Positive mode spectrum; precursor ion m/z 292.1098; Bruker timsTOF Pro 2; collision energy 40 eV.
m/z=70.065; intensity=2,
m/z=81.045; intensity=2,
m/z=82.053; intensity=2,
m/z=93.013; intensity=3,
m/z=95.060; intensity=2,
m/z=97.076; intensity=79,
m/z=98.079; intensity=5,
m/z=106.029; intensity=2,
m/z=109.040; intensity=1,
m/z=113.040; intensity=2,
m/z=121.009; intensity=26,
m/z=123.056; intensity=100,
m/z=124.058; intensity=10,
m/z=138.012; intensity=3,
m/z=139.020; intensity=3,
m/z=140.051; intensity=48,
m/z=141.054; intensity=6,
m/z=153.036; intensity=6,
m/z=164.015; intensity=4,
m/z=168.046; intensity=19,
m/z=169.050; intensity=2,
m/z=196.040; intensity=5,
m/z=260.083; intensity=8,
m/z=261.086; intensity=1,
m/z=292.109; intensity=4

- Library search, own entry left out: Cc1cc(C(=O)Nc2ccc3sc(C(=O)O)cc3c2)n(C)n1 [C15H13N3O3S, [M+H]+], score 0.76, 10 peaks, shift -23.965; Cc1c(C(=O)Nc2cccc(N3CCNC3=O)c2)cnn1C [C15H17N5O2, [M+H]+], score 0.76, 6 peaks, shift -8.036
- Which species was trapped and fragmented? [M+H]+
- MONOISOTOPIC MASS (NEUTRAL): 291.1019
- Candidate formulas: C14H14FN3O3 (+2.1 ppm), C12H19FNO4P (-3.6 ppm), C10H20ClF2NO4 (-8.1 ppm); 36 CHNOPSFCl formulas within 10 ppm
- What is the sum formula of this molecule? C14H14FN3O3
- Elucidated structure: COC(=O)c1ccc(NC(=O)c2cc(C)nn2C)cc1F
- Which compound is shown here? methyl 4-(1,3-dimethyl-1H-pyrazole-5-amido)-2-fluorobenzoate
